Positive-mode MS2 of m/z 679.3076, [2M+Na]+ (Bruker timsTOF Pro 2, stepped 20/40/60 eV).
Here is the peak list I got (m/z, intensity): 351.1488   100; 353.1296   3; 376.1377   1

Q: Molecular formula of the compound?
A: C19H21FN2O2
